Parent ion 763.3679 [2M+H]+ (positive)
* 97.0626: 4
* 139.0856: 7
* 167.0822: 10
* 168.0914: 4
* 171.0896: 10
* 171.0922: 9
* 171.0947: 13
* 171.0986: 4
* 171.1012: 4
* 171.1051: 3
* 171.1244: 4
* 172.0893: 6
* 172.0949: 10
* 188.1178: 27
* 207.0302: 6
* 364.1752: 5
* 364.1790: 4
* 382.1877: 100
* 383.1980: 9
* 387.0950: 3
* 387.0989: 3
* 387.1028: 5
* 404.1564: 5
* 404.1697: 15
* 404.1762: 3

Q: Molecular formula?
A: C20H23N5O3
Q: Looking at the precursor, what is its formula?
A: C40H47N10O6+
Q: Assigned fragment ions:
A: 382.1877 C20H24N5O3+, 188.1178 C11H14N3+, 171.0922 C11H11N2+, 167.0822 C8H11N2O2+, 139.0856 C7H11N2O+
Q: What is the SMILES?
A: CC1(C2CC2)NC(=O)N(CC(=O)NCCc2cnn(-c3ccccc3)c2)C1=O
Q: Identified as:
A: 2-(4-cyclopropyl-4-methyl-2,5-dioxoimidazolidin-1-yl)-N-[2-(1-phenyl-1H-pyrazol-4-yl)ethyl]acetamide
Q: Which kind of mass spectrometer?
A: Bruker timsTOF Pro 2
Q: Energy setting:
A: 60 eV
Q: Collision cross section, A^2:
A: 265.0
